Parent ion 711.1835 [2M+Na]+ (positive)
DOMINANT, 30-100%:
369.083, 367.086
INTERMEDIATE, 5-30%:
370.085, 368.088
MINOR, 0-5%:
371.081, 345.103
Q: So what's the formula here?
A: C15H21ClN2O3S
Q: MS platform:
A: Bruker timsTOF Pro 2
Q: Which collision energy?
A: 20 eV
Q: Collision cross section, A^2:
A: 253.3
